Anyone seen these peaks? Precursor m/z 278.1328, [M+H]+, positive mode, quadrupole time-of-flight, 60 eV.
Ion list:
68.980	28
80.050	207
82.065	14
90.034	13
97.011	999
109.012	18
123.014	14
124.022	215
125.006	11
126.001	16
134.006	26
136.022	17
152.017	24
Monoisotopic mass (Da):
277.1249
Write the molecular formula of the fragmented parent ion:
C14H20N3OS+
Which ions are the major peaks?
124.022 C6H6NS+, 80.050 C5H6N+
Which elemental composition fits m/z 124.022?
C6H6NS+
What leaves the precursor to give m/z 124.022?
C8H14N2O
What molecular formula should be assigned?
C14H19N3OS
How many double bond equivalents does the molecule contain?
7
What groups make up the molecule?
amide, secondary amine, pyrrolidine, thiazole
Annotated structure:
CC12CNCC1CN(C(=O)c1ncsc1C1CC1)C2
Name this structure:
rac-4-[(3aR,6aS)-3a-methyl-octahydropyrrolo[3,4-c]pyrrole-2-carbonyl]-5-cyclopropyl-1,3-thiazole
